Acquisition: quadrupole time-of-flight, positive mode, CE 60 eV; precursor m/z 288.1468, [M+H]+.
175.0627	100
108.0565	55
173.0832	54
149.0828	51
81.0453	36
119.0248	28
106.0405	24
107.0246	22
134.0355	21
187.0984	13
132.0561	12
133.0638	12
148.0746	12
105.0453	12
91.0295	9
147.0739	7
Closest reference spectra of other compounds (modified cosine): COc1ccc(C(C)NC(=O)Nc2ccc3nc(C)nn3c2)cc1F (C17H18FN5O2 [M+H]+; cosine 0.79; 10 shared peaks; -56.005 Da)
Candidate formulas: C8H23Cl2N7 (+1.1 ppm), C9H20F3N5S (+1.3 ppm), C14H17N5O2 (+4.5 ppm), C10H22FNO7 (+5.2 ppm), C11H18F5N3 (-8.9 ppm); 20 CHNOPSFCl formulas within 10 ppm
Elemental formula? C14H17N5O2
Compound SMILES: Cc1nc2ccc(NC(=O)C3CCCCC(=O)N3)cn2n1
